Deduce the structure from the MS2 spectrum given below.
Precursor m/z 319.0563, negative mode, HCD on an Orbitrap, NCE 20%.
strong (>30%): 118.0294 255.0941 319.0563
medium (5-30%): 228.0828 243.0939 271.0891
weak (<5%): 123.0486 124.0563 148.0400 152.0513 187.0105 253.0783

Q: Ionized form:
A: [M-H]-
Q: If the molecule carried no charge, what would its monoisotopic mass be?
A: 320.0631
Q: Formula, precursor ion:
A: C15H12FN2O3S-
Q: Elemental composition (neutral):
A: C15H13FN2O3S
Q: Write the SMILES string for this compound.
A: Cc1ccc(NS(=O)(=O)Cc2noc3ccccc23)cc1F
